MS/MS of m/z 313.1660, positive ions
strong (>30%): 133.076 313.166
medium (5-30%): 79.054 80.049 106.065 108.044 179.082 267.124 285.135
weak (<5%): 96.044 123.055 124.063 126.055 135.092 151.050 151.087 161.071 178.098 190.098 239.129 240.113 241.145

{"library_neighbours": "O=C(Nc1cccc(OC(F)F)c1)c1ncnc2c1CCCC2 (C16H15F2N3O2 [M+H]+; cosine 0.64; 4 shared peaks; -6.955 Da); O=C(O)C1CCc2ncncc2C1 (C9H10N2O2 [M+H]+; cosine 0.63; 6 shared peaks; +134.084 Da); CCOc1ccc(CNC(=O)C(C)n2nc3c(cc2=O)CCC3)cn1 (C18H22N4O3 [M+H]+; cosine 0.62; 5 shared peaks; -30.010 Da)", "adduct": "[M+H]+", "neutral_mass": "312.1586", "candidate_formulas": "C17H20N4O2 (+0.3 ppm), C17H28OS2 (+1.8 ppm), C14H29FO2S2 (-1.8 ppm); 16 CHNOPSFCl formulas within 5 ppm", "formula": "C17H20N4O2", "smiles": "CCOc1cc(CNC(=O)c2ncnc3c2CCCC3)ccn1", "instrument": "Orbitrap ID-X", "collision_energy": "NCE 20/45/60 merged"}
